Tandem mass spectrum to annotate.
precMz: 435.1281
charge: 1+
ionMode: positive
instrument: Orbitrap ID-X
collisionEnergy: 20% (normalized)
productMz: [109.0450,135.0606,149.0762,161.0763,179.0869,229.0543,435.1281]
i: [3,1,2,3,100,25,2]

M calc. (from [M+H]+): 435.1281 - 1.0073 = 434.1208 Da
Of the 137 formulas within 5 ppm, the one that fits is C22H21ClF2N2O3 (-0.1 ppm, RDBE 12).
Reading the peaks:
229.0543 C10H11ClFN2O+, loss of C12H11FO2
179.0869 C11H12FO+, loss of C11H10ClFN2O2
Suggested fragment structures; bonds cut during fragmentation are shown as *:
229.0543 *NC1CCN(c2ccc(Cl)c(F)c2)C1=O
179.0869 *C1(c2ccc(F)cc2)CCOCC1
The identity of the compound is O=C1C(NC(=O)C2(c3ccc(F)cc3)CCOCC2)CCN1c1ccc(Cl)c(F)c1, formula C22H21ClF2N2O3.
